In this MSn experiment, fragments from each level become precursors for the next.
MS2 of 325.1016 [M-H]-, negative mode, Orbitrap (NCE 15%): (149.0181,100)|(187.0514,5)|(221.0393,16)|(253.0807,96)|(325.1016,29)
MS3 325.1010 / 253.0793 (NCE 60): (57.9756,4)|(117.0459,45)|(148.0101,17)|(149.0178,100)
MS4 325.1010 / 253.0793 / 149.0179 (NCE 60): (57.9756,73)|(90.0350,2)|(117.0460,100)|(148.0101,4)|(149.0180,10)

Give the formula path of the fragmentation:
C18H17N2O2S-, minus C3H4O2 gives C15H13N2S-, minus C8H8 gives C7H5N2S-
Question: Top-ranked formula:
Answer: C18H18N2O2S
Question: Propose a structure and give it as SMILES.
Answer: c1ccc2nc(SCCc3ccccc3)n(CCC(=O)O)c2c1
Question: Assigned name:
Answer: 3-(2-[(2-Phenylethyl)thio]-1H-benzimidazol-1-yl)propanoic acid
